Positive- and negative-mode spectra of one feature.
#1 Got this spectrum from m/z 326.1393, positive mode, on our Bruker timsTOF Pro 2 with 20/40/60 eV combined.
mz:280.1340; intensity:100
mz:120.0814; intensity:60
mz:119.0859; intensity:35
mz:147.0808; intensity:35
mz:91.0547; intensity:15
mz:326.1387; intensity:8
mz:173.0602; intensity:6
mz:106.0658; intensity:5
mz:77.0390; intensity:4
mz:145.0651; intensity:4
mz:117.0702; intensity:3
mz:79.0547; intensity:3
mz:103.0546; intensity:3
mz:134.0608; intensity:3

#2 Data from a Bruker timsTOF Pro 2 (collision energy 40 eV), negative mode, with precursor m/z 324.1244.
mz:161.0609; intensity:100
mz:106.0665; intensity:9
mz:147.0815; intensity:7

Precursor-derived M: 325.1320 from 326.1393 as [M+H]+, 325.1317 from 324.1244 as [M-H]-.
Q: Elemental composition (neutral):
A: C19H19NO4
Q: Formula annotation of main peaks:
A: from the [M-H]- precursor, 161.0609 C10H9O2-; 147.0815 C10H11O-; 106.0665 C7H8N-
Q: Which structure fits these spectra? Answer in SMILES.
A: c1c(CC(=O)O)cccc1NC(=O)C1COc2cc(C)c(C)cc21
